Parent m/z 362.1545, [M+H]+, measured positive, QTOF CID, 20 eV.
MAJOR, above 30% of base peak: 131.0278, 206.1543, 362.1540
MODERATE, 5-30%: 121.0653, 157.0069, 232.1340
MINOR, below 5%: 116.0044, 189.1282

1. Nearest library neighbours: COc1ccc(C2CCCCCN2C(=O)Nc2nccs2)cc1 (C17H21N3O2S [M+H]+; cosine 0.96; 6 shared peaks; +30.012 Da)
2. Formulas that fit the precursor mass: C18H23N3O3S (+3.4 ppm), C11H24FN3O9 (-6.7 ppm), C20H24ClNO3 (+7.6 ppm); 77 CHNOPSFCl formulas within 10 ppm
3. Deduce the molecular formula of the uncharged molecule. C18H23N3O3S
4. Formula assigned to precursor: C18H24N3O3S+
5. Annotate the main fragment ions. 232.1340 C14H18NO2+, 206.1543 C13H20NO+, 189.1282 C13H17O+, 157.0069 C5H5N2O2S+, 131.0278 C4H7N2OS+, 121.0653 C8H9O+, 116.0044 C3H4N2OS+
6. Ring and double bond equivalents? 9
7. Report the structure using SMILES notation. COc1ccc(C2CCCCCN2C(=O)Nc2ncc(OC)s2)cc1
